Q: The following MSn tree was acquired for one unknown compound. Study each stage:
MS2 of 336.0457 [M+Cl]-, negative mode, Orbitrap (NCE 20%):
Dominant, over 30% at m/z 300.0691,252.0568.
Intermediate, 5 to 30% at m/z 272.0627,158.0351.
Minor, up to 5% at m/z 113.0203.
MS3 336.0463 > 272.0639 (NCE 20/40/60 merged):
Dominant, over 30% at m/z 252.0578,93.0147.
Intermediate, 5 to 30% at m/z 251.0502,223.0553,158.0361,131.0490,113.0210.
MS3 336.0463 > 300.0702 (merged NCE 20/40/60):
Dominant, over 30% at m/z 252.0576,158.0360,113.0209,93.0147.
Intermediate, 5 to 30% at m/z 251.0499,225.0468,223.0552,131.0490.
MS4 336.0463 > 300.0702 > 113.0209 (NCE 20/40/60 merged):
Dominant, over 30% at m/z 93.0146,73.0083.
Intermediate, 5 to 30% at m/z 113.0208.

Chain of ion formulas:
C14H9ClF2N5O- -(ClH)-> C14H8F2N5O- -(C8H5N5O)-> C6H3F2-
Formula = C14H9F2N5O
Smiles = O=C(Nc1ccc(-n2cnnn2)cc1)c1ccc(F)cc1F
